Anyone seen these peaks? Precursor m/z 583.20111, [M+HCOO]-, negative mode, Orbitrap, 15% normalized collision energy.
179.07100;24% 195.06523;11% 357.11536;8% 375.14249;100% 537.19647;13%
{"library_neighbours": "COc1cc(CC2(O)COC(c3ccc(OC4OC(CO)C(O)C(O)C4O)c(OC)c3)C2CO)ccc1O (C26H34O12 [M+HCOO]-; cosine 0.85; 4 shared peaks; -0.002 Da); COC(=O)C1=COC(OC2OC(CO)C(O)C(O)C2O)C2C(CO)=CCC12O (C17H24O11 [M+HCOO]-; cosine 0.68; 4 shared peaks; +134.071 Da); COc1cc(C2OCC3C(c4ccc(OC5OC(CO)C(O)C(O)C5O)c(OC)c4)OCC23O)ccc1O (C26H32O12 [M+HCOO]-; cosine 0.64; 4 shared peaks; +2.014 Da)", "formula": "C26H34O12", "precursor_ion": "C27H35O14-", "fragments": "537.19647 C26H33O12-; 375.14249 C20H23O7-; 195.06523 C10H11O4-; 179.07100 C10H11O3-"}
